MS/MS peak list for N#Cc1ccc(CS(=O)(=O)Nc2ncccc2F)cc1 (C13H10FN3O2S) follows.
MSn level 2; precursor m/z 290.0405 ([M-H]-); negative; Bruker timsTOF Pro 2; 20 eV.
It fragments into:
- strong (over 30%): 290.040 [C13H9FN3O2S-]
- medium (5 to 30%): 102.035 [C7H4N-] 110.028 146.025 173.990 [C5H3FN2O2S-] 177.997 [C8H4NO2S-] 222.067 226.078
CCS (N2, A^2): 161.7
